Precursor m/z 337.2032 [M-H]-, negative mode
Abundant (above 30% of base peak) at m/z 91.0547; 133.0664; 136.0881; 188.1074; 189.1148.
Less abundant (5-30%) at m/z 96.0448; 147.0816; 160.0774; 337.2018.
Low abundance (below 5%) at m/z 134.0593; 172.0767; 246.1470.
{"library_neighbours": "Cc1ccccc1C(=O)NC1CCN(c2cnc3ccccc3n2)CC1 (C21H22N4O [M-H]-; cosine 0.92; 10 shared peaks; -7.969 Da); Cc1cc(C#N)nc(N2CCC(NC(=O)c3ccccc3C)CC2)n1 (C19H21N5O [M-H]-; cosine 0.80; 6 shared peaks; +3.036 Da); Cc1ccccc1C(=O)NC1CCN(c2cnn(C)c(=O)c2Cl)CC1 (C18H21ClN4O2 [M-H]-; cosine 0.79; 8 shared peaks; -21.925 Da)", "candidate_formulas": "C20H26N4O (-0.5 ppm), C14H28F2N4O3 (-7.3 ppm), C15H32FN2O3P (-8.8 ppm); 23 CHNOPSFCl formulas within 10 ppm", "formula": "C20H26N4O", "fragments": "189.1148 C10H13N4-; 188.1074 C12H14NO-; 160.0774 C10H10NO-; 147.0816 C10H11O-; 136.0881 C7H10N3-; 133.0664 C9H9O-; 96.0448 C5H6NO-; 91.0547 C7H7-", "smiles": "Cc1ccccc1C(=O)NC1CCN(c2ccnc(C(C)C)n2)CC1", "instrument": "Bruker timsTOF Pro 2", "collision_energy": "40 eV", "ccs": "194.9"}
